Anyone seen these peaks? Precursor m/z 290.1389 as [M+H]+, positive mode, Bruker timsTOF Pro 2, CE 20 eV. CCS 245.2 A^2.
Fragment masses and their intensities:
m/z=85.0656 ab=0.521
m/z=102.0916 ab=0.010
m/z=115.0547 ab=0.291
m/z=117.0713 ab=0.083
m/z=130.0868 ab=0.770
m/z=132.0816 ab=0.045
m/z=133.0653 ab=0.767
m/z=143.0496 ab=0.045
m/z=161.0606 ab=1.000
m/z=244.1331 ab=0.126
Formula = C16H19NO4
Smiles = c1ccc2c(c1)CCC2(NC(=O)C1CCCCO1)C(=O)O
